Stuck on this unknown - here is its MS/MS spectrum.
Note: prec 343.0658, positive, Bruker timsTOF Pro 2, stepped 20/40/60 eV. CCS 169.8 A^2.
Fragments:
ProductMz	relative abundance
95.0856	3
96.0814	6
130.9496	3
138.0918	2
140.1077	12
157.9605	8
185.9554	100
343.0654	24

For [M+H]+ the neutral molecule weighs 343.0658 - 1.0073 = 342.0585.
Allowing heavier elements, C14H19BrN2O3 fits at +1.8 ppm (RDBE 6).
Observed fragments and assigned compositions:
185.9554 C6H5BrNO+, loss of C8H15NO2
157.9605 C5H5BrN+, loss of C9H15NO3
140.1077 C8H14NO+, loss of C6H6BrNO2
96.0814 C6H10N+, loss of C8H10BrNO3
Portions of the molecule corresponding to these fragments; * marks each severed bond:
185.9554 *C(=O)c1cc(Br)cn1C
157.9605 *c1cc(Br)cn1C
96.0814 *CC1CCCN(*)C1
What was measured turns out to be Cn1cc(Br)cc1C(=O)N1CCCC(CCC(=O)O)C1, i.e. C14H19BrN2O3.
